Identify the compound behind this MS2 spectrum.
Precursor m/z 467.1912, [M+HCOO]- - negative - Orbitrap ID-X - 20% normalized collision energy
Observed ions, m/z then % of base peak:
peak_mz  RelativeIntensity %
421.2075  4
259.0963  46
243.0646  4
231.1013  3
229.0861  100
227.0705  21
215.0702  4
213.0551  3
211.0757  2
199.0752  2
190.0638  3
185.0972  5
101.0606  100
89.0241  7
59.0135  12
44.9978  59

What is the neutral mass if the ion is [M+HCOO]-? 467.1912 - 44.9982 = 422.1930 Da.
5 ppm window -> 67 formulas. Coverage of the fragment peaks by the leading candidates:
C21H25F3N4O2 +0.1 ppm, 99%
C19H22N10O2 +0.7 ppm, 99%
C22H29F2N2O2P -1.1 ppm, 100%
C22H30O8 -2.5 ppm, 99%
Parsimony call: C22H30O8 (-2.5 ppm, RDBE 8) beats C22H29F2N2O2P, which covers the fragments equally but needs more heteroatom kinds.
Main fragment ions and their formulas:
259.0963 C15H15O4-, loss of C8H16O6
231.1013 C14H15O3-, loss of C9H16O7
229.0861 C14H13O3-, loss of C9H18O7
101.0606 C5H9O2-, loss of C18H22O8
59.0135 C2H3O2-, loss of C21H28O8; acetate or sugar cross-ring ion
44.9978 CHO2-, loss of C22H30O8
Fragments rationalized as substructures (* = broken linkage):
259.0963 *C1C(CO)=CCCC(CO)=CC2OC(=O)C(=C)C2C1*
101.0606 *OC(=O)C(C)CC
59.0135 *OC(C)=O
NPClassifier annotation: Terpenoids; Sesquiterpenoids; Germacrane sesquiterpenoids
Anyone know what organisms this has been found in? Acanthospermum hispidum
Everything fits C=C1C(=O)OC2C=C(CO)CCC=C(CO)C(OC(C)=O)C(OC(=O)C(C)CC)C12, a C22H30O8 molecule.
